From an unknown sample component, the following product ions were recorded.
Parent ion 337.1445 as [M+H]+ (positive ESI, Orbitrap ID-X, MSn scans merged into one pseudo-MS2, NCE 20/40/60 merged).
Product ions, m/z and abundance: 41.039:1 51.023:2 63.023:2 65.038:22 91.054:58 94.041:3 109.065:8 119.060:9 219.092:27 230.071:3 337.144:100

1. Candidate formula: C22H16N4
2. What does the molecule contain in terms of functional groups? benzene ring; imidazole
3. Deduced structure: Cc1ccc(-c2nnc(-n3cnc4ccccc43)c3ccccc23)cc1
